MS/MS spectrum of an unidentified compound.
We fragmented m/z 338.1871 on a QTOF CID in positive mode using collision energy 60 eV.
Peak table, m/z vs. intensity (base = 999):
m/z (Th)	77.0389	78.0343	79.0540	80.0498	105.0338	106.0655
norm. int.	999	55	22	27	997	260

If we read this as [M+H]+, the neutral should be 338.1871 - 1.0073 = 337.1798 Da.
Mass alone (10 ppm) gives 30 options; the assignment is C20H23N3O2, error +2.4 ppm, RDBE 11.
The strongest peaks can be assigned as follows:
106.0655 C7H8N+, loss of C13H16N2O2
105.0338 C7H5O+, loss of C13H19N3O; benzoyl
78.0343 C5H4N+, loss of C15H20N2O2
77.0389 C6H5+, loss of C14H19N3O2; phenyl
Annotated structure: 1-benzoyl-N-[1-(pyridin-3-yl)ethyl]piperidine-3-carboxamide (C20H23N3O2), CC(NC(=O)C1CCCN(C(=O)c2ccccc2)C1)c1cccnc1
